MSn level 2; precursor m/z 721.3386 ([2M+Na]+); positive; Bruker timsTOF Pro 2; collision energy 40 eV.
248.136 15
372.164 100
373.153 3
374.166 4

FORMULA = C16H23N5O4
FRAGMENTS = 372.164 C16H23N5NaO4+
